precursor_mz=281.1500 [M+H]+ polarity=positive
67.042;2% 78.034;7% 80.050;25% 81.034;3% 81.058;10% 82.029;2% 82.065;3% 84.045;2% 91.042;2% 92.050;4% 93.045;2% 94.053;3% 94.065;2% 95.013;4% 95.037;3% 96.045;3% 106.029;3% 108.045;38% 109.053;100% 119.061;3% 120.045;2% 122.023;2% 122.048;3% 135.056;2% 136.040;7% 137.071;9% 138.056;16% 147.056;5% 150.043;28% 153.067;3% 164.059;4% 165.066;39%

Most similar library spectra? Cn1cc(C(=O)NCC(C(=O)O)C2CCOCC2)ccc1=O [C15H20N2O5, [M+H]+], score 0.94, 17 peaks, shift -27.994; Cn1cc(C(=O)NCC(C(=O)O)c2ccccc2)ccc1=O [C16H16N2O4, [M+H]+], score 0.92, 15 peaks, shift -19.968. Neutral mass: 280.1423. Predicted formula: C14H20N2O4. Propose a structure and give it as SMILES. CC(C)OC(=O)C(C)CNC(=O)c1ccc(=O)n(C)c1. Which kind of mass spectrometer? Bruker timsTOF Pro 2. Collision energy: 60 eV. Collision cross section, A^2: 175.7.
